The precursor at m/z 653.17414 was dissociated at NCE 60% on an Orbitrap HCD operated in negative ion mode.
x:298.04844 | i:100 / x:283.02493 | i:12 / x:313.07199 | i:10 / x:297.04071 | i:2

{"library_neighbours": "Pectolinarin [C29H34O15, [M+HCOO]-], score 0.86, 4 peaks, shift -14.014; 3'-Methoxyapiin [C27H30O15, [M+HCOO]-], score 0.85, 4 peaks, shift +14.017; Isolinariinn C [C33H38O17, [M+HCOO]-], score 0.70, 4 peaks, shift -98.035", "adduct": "[M+HCOO]-", "formula": "C28H32O15", "fragments": "313.07199 C17H13O6-; 298.04844 C16H10O6-", "class": "Phenylpropanoids and polyketides > Isoflavonoids", "np_class": "Shikimates and Phenylpropanoids / Isoflavonoids / Isoflavones", "groups": "phenol, alcohol, methoxy, glycoside, benzene ring", "name": "Kakkalide", "smiles": "COc1ccc(-c2coc3cc(OC4OC(COC5OCC(O)C(O)C5O)C(O)C(O)C4O)c(OC)c(O)c3c2=O)cc1", "main_genus": "Pueraria"}
